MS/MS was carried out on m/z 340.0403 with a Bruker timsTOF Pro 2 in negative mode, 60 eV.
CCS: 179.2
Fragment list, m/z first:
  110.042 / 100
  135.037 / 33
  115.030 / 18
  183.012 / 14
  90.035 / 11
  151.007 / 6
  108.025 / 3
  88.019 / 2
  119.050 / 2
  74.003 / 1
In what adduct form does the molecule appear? [M-H]-
Formula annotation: C16H9ClFN5O
Proposed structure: N#Cc1ccc(NC(=O)c2cnn(-c3ccc(F)cc3)n2)cc1Cl
